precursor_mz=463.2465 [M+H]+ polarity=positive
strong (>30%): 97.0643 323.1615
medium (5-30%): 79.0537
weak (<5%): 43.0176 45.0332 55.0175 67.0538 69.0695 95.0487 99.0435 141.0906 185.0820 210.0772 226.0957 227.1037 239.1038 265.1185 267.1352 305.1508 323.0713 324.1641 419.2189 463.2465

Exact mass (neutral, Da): 462.2379. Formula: C25H30N6O3. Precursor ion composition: C25H31N6O3+. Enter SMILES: Nc1ccc(-c2nc(N3CC4CCC(C3)O4)c3cnn(C4CCC5(CC4)OCCO5)c3n2)cc1. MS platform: Orbitrap ID-X. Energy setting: 60% (normalized).
